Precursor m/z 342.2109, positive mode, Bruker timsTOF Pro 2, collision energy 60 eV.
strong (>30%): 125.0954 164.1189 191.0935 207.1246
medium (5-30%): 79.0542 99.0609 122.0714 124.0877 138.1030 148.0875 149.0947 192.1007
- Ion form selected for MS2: [M+H]+
- What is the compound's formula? C16H25F2N5O
- Please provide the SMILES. CC(C)c1nnc2n1CC(NC(=O)N1CCC(F)(F)C(C)C1)CC2
